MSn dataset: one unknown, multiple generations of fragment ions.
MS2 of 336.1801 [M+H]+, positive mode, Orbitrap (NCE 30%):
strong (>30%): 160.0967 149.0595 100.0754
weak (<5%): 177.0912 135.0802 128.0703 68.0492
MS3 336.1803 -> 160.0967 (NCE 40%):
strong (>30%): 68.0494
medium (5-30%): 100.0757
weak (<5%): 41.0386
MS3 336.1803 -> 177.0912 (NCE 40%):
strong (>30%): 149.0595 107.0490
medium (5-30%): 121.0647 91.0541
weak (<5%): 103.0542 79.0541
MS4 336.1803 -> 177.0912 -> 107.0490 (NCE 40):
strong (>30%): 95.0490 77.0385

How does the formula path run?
C18H26NO5+ -(C11H12O2)-> C7H14NO3+
C18H26NO5+ -(C7H13NO3)-> C11H13O2+ -(C4H6O)-> C7H7O+
{"formula": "C18H25NO5", "smiles": "CCOc1ccccc1CCC(=O)N1CC(OC)CC1C(=O)OC"}
